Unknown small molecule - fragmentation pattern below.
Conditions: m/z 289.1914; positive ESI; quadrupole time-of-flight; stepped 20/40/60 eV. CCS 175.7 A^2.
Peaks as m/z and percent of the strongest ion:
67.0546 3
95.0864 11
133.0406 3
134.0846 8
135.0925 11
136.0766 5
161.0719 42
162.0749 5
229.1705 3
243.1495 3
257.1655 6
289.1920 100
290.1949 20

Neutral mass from [M+H]+: 289.1914 - 1.0073 = 288.1841 Da.
There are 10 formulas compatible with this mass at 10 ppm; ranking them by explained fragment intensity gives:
C17H24N2O2 +1.2 ppm, 79%
C12H25ClN6 +4.2 ppm, 54%
C10H21FN8O +6.6 ppm, 41%
The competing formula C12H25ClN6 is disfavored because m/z 257.1655, explained by C17H24N2O2 as C16H21N2O+, is not a subformula ion of it.
Top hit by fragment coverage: C17H24N2O2 [+1.2 ppm, RDBE 7]
Proposed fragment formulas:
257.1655 C16H21N2O+, loss of methanol (CH4O)
243.1495 C15H19N2O+, loss of C2H6O
161.0719 C9H9N2O+, loss of C8H16O
136.0766 C8H10NO+, loss of C9H15NO
135.0925 C8H11N2+, loss of C9H14O2
134.0846 C8H10N2+, loss of C9H15O2
95.0864 C7H11+, loss of C10H14N2O2
Likely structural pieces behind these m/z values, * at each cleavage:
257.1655 *CC1(C(=O)Nc2cnc3c(c2)CCC3)CCCCC1
243.1495 *C1(C(=O)Nc2cnc3c(c2)CCC3)CCCCC1
161.0719 *C(=O)Nc1cnc2c(c1)CCC2
136.0766 *CC1(C(=O)N*)CCCCC1
We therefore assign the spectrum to COCC1(C(=O)Nc2cnc3c(c2)CCC3)CCCCC1, a compound of formula C17H24N2O2.
